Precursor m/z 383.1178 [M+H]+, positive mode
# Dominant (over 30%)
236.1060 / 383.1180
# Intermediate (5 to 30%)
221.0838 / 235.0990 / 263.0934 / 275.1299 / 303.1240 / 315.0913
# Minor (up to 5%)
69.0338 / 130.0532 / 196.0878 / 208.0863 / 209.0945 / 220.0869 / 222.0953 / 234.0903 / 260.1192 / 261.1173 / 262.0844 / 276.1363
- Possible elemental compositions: C19H18N4O3S (+1.5 ppm), C20H19N2O4P (+6.0 ppm), C11H17ClF2N8O3 (+6.6 ppm); 152 CHNOPSFCl formulas within 10 ppm
- Elemental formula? C19H18N4O3S
- Formula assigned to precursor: C19H19N4O3S+
- Deduced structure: CS(=O)(=O)c1ccc2ncnc(Nc3ccc(NC(=O)C4CC4)cc3)c2c1
- Record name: N-{4-[(6-methanesulfonylquinazolin-4-yl)amino]phenyl}cyclopropanecarboxamide
- Instrument: Bruker timsTOF Pro 2
- Energy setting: 20/40/60 eV combined
- CCS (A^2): 205.3
